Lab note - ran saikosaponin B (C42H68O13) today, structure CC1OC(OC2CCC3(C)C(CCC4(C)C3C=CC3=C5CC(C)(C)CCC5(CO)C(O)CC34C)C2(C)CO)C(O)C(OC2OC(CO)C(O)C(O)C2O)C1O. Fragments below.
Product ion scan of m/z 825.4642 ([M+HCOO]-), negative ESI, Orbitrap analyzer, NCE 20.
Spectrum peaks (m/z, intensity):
n m/z Abund
1 779.4582 100
2 387.1802 18
3 59.0132 9
4 283.1698 8
